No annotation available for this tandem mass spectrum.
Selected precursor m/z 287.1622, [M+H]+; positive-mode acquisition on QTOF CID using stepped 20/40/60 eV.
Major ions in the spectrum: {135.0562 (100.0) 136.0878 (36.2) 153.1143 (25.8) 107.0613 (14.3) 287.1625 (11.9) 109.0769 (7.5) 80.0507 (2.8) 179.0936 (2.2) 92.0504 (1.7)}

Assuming [M+H]+, subtracting the adduct gives 287.1622 - 1.0073 = 286.1549 Da for the neutral.
Neutral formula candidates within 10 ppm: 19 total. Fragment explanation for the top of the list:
C11H19FN6O2 -1.5 ppm, 100%
C14H18N6O +2.5 ppm, 100%
C12H23N4O2P -3.3 ppm, 100%
Candidate C14H18N6O preferred (+2.5 ppm, RDBE 9); candidates such as C11H19FN6O2 achieve the same coverage only with more heteroatom kinds.
Reading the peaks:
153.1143 C7H13N4+, loss of C7H6N2O
136.0878 C7H10N3+, loss of C7H9N3O
135.0562 C7H7N2O+, loss of C7H12N4
109.0769 C6H9N2+, loss of C8H10N4O
107.0613 C6H7N2+, loss of C8H12N4O
Verdict: C(=O)(Nc1cnccc1C)NC1CCCn2nc(C)nc21 (formula C14H18N6O).
